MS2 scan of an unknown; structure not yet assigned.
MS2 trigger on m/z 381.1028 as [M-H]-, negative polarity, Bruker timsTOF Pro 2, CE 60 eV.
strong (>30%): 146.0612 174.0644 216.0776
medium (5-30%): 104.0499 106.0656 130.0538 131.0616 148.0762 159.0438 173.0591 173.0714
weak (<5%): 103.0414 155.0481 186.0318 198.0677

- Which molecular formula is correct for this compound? C19H18N4O3S
- Functional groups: amide; methoxy; benzene ring
- SMILES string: COc1ccc(-c2nsc(NC(=O)c3cc(NC(C)=O)ccc3C)n2)cc1
